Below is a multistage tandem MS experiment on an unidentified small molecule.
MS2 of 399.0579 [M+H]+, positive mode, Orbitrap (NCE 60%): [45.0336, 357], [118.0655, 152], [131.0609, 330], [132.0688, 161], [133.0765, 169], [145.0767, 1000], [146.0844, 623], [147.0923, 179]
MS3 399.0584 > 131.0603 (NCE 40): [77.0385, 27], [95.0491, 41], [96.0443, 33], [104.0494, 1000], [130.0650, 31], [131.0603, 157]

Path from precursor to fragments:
C17H17ClFN2O4S+ -(C9H10ClFO4S)-> C8H7N2+
Give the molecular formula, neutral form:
C17H16ClFN2O4S
Propose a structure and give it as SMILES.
COCC(=O)N1CCc2c(NS(=O)(=O)c3cc(F)ccc3Cl)cccc21
